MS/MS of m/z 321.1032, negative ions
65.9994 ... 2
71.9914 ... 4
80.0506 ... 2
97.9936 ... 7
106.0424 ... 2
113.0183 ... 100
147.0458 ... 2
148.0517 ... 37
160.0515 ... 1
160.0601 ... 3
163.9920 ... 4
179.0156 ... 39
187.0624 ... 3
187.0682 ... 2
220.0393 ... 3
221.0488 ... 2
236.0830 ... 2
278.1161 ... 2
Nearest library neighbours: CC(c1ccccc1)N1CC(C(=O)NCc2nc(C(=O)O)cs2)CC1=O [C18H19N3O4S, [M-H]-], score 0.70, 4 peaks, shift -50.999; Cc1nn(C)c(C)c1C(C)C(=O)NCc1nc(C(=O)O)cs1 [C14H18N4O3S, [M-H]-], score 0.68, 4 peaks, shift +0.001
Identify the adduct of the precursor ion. [M-H]-
Exact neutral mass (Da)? 322.1100
Composition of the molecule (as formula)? C14H18N4O3S
Annotate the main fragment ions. 113.0183 C4H5N2S-
Elucidated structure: Cc1cc(C(=O)NCc2nc(C(=O)O)cs2)nn1C(C)(C)C
Which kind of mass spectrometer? Bruker timsTOF Pro 2
Energy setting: 40 eV
CCS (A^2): 184.9
